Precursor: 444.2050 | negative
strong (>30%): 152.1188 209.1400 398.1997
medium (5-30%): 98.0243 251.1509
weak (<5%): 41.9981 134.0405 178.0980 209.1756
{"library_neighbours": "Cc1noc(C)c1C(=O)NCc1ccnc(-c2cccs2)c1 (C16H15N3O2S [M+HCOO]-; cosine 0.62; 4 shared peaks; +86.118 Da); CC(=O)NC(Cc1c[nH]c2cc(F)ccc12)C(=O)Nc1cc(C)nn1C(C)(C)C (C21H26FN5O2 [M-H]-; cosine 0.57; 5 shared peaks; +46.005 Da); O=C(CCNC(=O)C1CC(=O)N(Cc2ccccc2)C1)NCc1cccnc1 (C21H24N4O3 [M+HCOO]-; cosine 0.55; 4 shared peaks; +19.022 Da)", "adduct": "[M+HCOO]-", "neutral_mass": "399.2071", "formula": "C21H26FN5O2", "precursor_ion": "C22H27FN5O4-", "neutral_losses": "CH2O2 (formic acid from the adduct) to 398.1997", "name": "N-[3-(2,2-dimethylpropyl)-1H-pyrazol-5-yl]-2-acetamido-3-(6-fluoro-1H-indol-3-yl)propanamide", "smiles": "CC(=O)NC(Cc1c[nH]c2cc(F)ccc12)C(=O)Nc1cc(CC(C)(C)C)[nH]n1", "instrument": "Orbitrap ID-X, MSn scans merged into one pseudo-MS2", "collision_energy": "NCE 15/20/40/60 merged"}
